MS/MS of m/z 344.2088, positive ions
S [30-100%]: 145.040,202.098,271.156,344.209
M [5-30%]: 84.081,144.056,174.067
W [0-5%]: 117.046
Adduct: [M+H]+
Formula: C18H25N5O2
Fragments: 271.156 C15H19N4O+; 202.098 C11H12N3O+; 174.067 C9H8N3O+; 145.040 C8H5N2O+; 144.056 C8H6N3+
Rdbe: 9
Groups: amide, tertiary amine, benzene ring, pyrrolidine, pyrazole
Smiles: CN(C)C(=O)C1CCCN1CCCNC(=O)c1n[nH]c2ccccc12
Instrument: Bruker timsTOF Pro 2
Collision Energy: stepped 20/40/60 eV
Ccs: 184.8
